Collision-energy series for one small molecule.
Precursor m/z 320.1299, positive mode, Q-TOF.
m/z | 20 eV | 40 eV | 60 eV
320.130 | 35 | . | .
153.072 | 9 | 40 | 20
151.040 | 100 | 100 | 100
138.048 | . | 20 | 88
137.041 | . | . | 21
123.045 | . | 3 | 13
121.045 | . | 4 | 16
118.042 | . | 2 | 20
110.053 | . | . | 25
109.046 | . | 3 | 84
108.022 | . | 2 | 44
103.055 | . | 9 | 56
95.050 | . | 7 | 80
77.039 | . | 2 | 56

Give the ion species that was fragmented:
[M+H]+
Which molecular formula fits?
C17H18FNO4
Which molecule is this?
N-[2-(3-fluoro-4-methoxyphenyl)ethyl]-2-hydroxy-4-methoxybenzamide
Write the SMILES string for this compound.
c1(C(=O)NCCc2ccc(OC)c(F)c2)ccc(OC)cc1O
